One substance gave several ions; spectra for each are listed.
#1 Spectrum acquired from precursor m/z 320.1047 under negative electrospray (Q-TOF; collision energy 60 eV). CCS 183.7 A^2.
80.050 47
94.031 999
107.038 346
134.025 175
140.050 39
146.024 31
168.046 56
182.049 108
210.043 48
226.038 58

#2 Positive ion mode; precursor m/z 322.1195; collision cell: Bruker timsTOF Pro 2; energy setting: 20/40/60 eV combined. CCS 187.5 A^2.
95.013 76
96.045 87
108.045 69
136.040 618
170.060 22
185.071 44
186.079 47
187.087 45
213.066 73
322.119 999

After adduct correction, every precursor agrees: 321.1120 from 320.1047 as [M-H]-, 321.1122 from 322.1195 as [M+H]+.
Question: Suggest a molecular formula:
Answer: C18H15N3O3
Question: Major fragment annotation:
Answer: from the [M+H]+ precursor, 213.066 C12H9N2O2+; 186.079 C11H10N2O+; 136.040 C7H6NO2+; 108.045 C6H6NO+; 96.045 C5H6NO+
Question: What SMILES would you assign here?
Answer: Cn1cc(C(=O)Nc2cccc(Oc3ccncc3)c2)ccc1=O
